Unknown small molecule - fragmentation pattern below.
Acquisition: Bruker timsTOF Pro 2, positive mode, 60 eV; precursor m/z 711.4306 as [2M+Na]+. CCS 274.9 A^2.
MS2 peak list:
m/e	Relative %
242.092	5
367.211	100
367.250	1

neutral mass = 344.2212
precursor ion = C38H56N8NaO4+
fragments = 367.211 C19H28N4NaO2+; 242.092 C13H12N3O2+
formula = C19H28N4O2
rdbe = 8
groups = amide, lactam, pyrazole
smiles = C(=O)(Nc1[nH]nc(C2CC2)c1C)C1CC(=O)N(C2CCCCCC2)C1
